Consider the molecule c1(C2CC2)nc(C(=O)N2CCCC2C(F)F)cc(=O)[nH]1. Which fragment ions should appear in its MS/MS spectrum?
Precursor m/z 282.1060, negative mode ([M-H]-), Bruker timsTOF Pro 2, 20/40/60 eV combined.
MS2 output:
above 30% of base peak | 282.1063 [C13H14F2N3O2-], 262.0996 [C13H13FN3O2-], 175.0514 [C9H7N2O2-], 242.0935 [C13H12N3O2-]
5-30% | 160.0519 [C8H6N3O-], 147.0565 [C8H7N2O-], 240.0775
below 5% | 121.0408 [C6H5N2O-], 199.0880
Ion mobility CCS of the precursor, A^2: 165.3
